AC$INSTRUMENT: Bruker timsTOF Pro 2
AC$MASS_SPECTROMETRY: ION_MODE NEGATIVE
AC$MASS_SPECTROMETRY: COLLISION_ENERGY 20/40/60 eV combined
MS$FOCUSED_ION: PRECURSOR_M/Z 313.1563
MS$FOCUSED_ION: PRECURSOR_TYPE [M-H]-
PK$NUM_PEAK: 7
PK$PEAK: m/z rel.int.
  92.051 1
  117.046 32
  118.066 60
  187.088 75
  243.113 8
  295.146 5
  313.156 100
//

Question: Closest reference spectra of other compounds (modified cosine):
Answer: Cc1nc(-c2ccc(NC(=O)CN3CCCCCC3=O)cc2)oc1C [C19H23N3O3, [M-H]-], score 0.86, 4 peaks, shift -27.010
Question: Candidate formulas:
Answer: C18H22N2O3 (+1.7 ppm), C16H24F2N2S (+2.4 ppm), C8H20F2N8O3 (+3.0 ppm), C12H23N6O2P (+5.0 ppm), C10H27ClN6OS (-6.3 ppm); 36 CHNOPSFCl formulas within 10 ppm
Question: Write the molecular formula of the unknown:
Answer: C18H22N2O3
Question: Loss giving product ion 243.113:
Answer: C4H6O
Question: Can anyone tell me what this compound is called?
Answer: N-[4-(4,5-dimethyl-1,3-oxazol-2-yl)phenyl]-4-hydroxycyclohexane-1-carboxamide
Question: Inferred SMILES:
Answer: C(=O)(Nc1ccc(-c2nc(C)c(C)o2)cc1)C1CCC(O)CC1
